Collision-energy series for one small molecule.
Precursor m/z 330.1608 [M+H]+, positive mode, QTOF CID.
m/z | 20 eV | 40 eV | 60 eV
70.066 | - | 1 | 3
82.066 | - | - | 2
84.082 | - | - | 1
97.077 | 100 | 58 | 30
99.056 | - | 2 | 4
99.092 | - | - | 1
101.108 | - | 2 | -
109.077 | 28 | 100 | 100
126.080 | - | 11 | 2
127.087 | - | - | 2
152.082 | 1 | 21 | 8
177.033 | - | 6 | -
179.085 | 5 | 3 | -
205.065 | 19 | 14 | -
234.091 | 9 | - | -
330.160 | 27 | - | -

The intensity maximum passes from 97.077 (C5H9N2+) at low energy to 109.077 (C6H9N2+) at high energy.
For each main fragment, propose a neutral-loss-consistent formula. 205.065 C7H13N2O3S+; 152.082 C7H10N3O+; 109.077 C6H9N2+; 97.077 C5H9N2+
Formula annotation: C13H23N5O3S
Annotation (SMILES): Cc1c(CNC(=O)N2CCCN(S(C)(=O)=O)CC2)cnn1C
